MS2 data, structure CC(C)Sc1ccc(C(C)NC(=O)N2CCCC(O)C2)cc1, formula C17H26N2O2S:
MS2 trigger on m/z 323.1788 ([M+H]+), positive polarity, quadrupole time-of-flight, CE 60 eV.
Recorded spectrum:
77.039 22
78.046 11
84.081 9
91.054 15
97.011 2
103.054 76
104.062 100
109.011 50
135.027 61
137.043 86
139.039 4
CCS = 183.0
